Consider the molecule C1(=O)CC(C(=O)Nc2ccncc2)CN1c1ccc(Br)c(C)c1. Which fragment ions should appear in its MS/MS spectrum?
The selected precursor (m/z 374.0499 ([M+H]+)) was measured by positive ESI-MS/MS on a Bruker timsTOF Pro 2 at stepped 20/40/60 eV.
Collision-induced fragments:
[95.061,561], [96.045,285], [107.061,28], [118.066,33], [119.074,32], [121.041,48], [149.072,817], [177.067,784], [189.066,53], [197.992,200]
[374.050,999]
Collision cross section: 188.0
